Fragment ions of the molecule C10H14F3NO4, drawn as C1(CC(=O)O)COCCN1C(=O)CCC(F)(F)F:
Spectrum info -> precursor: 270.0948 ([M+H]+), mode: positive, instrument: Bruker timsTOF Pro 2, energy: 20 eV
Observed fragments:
{86.0608, 14};
{146.0820, 5};
{210.0744, 100};
{252.0845, 22};
{270.0949, 3}
Collision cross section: 148.9
